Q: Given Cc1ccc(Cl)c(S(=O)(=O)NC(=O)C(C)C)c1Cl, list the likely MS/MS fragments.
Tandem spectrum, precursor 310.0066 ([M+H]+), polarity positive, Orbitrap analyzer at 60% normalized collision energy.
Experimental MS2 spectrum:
Dominant (over 30%): m/z 122.9995, 158.9763
Intermediate (5 to 30%): m/z 41.0385, 43.0542, 79.0210, 124.0075, 132.9596, 139.0058, 146.9763, 174.9710
